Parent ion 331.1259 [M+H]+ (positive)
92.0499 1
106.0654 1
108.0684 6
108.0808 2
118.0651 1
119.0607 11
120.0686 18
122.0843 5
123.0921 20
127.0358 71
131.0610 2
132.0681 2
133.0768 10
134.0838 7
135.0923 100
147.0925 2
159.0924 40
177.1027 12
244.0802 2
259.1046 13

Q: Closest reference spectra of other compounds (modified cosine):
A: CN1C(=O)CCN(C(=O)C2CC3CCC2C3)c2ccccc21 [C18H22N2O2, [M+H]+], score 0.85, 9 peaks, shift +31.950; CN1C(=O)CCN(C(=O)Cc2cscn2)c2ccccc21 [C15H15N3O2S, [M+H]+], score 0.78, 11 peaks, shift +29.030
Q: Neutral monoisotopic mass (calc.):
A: 330.1180
Q: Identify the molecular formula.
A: C18H16F2N2O2
Q: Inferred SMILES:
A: CN1C(=O)CCN(C(=O)Cc2cccc(F)c2F)c2ccccc21
Q: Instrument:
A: Bruker timsTOF Pro 2
Q: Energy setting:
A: 40 eV
Q: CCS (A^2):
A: 170.4
